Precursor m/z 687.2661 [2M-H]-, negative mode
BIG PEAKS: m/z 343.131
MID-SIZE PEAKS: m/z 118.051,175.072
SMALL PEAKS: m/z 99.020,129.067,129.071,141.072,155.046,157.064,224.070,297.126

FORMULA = C18H20N2O5
NAME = 2-hydroxy-2-methyl-3-{2-[2-(naphthalen-1-yl)acetamido]acetamido}propanoic acid
SMILES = CC(O)(CNC(=O)CNC(=O)Cc1cccc2ccccc12)C(=O)O
INSTRUMENT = Bruker timsTOF Pro 2
COLLISION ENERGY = stepped 20/40/60 eV
CCS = 252.1
